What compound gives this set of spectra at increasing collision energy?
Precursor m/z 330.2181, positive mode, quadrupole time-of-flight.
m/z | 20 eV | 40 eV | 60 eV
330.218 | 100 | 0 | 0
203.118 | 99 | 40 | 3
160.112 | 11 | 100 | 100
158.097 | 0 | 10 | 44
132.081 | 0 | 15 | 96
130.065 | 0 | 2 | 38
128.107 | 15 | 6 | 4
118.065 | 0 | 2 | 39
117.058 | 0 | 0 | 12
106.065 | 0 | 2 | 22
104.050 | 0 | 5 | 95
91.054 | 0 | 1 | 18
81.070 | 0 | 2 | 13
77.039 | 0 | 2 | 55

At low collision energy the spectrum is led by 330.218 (C19H28N3O2+); at high energy, 160.112 (C11H14N+) takes over.
Question: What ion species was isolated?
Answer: [M+H]+
Question: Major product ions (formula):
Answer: 203.118 C12H15N2O+, 160.112 C11H14N+, 158.097 C11H12N+, 132.081 C9H10N+, 130.065 C9H8N+, 128.107 C7H14NO+, 118.065 C8H8N+, 117.058 C8H7N+
Question: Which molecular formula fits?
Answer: C19H27N3O2
Question: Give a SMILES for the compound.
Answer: O=C(NC1CCCN(c2ccccc2)C1)N1CCC2(CCOC2)C1
